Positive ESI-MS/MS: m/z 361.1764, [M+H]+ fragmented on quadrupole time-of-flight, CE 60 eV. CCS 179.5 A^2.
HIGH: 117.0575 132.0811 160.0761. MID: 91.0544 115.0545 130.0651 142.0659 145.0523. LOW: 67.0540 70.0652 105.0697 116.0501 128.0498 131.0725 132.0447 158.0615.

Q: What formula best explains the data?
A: C19H24N2O5
Q: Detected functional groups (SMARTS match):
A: carboxylic acid, amide, lactam, benzene ring
Q: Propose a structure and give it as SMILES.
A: C(CN(C(=O)C1CC(=O)N(C)c2ccccc21)C1CCOCC1)C(=O)O
